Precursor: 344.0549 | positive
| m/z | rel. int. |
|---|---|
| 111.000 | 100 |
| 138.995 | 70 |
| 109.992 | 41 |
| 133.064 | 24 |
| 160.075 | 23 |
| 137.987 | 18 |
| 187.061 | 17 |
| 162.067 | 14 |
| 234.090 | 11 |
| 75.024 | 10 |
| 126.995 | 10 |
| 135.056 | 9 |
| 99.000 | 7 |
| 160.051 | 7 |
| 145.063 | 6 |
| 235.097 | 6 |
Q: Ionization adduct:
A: [M+H]+
Q: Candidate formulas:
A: C15H10ClN5O3 (+1.2 ppm), C10H15F2N3O4S2 (+1.2 ppm), C15H18ClNO2S2 (+2.6 ppm), C9H18Cl2F3N3OS (-6.8 ppm), C10H7F6N5O2 (-8.1 ppm); 110 CHNOPSFCl formulas within 10 ppm
Q: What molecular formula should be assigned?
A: C15H10ClN5O3
Q: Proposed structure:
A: O=C(Nc1ccc(-c2nnc[nH]2)cc1)c1cc(Cl)cc([N+](=O)[O-])c1
Q: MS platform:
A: Bruker timsTOF Pro 2
Q: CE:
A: 60 eV
Q: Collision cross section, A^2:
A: 191.5
